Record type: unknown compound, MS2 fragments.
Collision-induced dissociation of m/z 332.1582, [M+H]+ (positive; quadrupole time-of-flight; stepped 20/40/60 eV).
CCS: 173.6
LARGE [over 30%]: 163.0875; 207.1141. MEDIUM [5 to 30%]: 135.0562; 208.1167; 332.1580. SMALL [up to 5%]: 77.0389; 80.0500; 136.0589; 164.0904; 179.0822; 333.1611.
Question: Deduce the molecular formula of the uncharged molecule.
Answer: C15H20F3N3O2
Question: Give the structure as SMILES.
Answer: CCn1nc(C(=O)N2CC(C(F)(F)F)C2)c2c1C(C)OC(C)C2
